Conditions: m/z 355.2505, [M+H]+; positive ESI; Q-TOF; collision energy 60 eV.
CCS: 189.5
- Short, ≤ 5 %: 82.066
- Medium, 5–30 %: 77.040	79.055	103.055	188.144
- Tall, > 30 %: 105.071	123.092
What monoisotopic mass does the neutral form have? 354.2420. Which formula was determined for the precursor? C21H31N4O+. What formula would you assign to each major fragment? 123.092 C7H11N2+, 105.071 C8H9+, 103.055 C8H7+, 79.055 C6H7+, 77.040 C6H5+. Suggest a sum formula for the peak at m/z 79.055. C6H7+. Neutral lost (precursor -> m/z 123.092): C14H20N2O. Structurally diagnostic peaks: 77.040 = phenyl. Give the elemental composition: C21H30N4O. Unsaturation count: 9. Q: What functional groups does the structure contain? amide; tertiary amine; benzene ring; piperidine; pyrazole. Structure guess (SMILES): Cc1n[nH]c(C)c1C(C)C(=O)NC1CCN(CCc2ccccc2)CC1. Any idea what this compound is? 2-(3,5-dimethyl-1H-pyrazol-4-yl)-N-[1-(2-phenylethyl)piperidin-4-yl]propanamide.
